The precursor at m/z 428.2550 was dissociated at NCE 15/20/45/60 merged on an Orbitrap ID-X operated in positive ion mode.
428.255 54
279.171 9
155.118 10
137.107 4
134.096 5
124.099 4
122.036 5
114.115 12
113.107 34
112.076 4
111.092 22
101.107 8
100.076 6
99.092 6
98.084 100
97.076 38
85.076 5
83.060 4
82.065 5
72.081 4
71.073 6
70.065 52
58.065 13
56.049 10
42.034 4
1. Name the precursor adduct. [M+H]+
2. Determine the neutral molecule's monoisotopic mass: 427.2471
3. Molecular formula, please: C24H33N3O4
4. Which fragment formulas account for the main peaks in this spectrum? 114.115 C6H14N2+; 113.107 C6H13N2+; 111.092 C6H11N2+; 98.084 C5H10N2+; 97.076 C5H9N2+; 70.065 C4H8N+; 58.065 C3H8N+; 56.049 C3H6N+
5. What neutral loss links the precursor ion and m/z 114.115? C18H20NO4
6. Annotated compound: ranolazine
7. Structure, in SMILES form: COc1ccccc1OCC(O)CN1CCN(CC(=O)Nc2c(C)cccc2C)CC1
